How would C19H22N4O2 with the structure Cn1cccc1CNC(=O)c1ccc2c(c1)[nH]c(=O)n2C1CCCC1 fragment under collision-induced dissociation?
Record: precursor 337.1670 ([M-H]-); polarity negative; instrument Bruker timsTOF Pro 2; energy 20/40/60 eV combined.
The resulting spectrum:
337.168 (100), 309.174 (3), 269.105 (42), 268.096 (8), 200.096 (7), 176.047 (2), 172.099 (2), 158.035 (3), 133.041 (17), 132.033 (31)
